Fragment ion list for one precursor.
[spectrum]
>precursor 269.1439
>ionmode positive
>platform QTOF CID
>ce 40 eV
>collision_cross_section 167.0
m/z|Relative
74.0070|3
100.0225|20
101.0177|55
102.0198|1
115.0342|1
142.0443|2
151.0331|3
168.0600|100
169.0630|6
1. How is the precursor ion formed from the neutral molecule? [M+H]+
2. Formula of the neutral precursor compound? C12H20N4OS
3. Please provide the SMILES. CC(Nc1nc(C2CC2)ns1)C(=O)NC(C)(C)C
